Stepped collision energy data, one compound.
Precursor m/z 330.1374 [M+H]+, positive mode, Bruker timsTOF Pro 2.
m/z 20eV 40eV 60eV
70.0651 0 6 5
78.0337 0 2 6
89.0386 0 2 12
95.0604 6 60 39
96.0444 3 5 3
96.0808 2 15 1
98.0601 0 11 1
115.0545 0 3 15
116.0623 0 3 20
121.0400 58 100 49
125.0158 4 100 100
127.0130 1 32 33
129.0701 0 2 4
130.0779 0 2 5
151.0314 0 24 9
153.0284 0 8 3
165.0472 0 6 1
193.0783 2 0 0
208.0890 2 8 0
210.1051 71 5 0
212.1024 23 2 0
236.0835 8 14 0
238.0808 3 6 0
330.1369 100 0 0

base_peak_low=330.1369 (C18H21ClN3O+); base_peak_high=125.0158 (C7H6Cl+)
FRAGMENTS	236.0835 C13H15ClNO+; 210.1051 C12H17ClN+; 151.0314 C9H8Cl+; 125.0158 C7H6Cl+; 121.0400 C6H5N2O+; 116.0623 C9H8+; 115.0545 C9H7+; 98.0601 C5H8NO+
FORMULA	C18H20ClN3O
SMILES	O=C(Nc1ccncc1)N1CCCCCC1c1ccc(Cl)cc1
